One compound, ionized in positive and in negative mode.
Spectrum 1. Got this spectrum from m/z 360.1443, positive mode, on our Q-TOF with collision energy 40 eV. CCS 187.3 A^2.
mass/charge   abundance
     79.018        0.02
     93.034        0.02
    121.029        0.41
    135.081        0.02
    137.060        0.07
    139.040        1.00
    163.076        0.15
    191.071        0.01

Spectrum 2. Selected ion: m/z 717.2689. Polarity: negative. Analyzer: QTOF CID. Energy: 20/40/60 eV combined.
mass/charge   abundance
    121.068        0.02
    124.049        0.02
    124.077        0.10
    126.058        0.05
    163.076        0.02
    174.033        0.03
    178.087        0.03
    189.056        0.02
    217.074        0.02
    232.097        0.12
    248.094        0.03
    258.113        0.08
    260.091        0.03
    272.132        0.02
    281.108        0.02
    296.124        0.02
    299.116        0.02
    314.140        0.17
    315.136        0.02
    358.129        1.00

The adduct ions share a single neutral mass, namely 359.1370 from 360.1443 as [M+H]+, 359.1381 from 717.2689 as [2M-H]-.
What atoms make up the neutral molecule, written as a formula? C19H21NO6. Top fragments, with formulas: from the [2M-H]- precursor, 126.058 C6H8NO2-, 124.077 C7H10NO-. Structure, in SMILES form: c12ccc(OC)cc1OCC(C(=O)N(C)Cc1cc(C(=O)O)c(C)o1)C2.
